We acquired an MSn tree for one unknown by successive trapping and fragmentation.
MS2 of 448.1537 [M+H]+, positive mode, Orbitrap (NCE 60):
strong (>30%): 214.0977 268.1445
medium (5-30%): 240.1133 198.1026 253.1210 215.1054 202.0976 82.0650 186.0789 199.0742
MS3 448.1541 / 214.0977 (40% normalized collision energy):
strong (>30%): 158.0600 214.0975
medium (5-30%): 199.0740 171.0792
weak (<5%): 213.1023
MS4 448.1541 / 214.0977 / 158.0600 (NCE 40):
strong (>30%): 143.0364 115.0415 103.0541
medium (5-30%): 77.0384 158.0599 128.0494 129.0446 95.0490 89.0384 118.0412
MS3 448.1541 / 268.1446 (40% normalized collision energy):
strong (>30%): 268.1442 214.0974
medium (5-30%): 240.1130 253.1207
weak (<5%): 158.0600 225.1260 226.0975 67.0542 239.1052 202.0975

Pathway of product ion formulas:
C24H23ClN5O2+, minus C12H11ClN2O gives C12H12N3O+, minus C2H4N2 gives C10H8NO+
C24H23ClN5O2+, minus C8H5ClN2O gives C16H18N3O+
FORMULA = C24H22ClN5O2
SMILES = COc1ccc(-c2cc(N3CCC(C(=O)Nc4cc(Cl)ccc4C#N)CC3)ncn2)cc1
